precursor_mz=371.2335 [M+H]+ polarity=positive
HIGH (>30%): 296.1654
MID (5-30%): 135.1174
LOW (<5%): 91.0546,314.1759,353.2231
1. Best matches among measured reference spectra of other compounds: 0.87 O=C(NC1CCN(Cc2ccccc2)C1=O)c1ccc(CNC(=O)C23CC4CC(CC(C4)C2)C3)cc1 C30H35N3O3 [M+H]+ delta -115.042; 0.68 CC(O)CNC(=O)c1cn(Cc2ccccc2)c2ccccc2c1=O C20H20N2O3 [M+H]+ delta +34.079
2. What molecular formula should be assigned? C22H30N2O3
3. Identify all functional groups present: amide; alcohol; benzene ring
4. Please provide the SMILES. CC(O)CNC(=O)c1ccc(CNC(=O)C23CC4CC(CC(C4)C2)C3)cc1
5. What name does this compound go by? N-[(4-{[(2R)-2-hydroxypropyl]carbamoyl}phenyl)methyl]adamantane-1-carboxamide
6. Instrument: Bruker timsTOF Pro 2
7. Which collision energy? 40 eV
8. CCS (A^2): 207.3
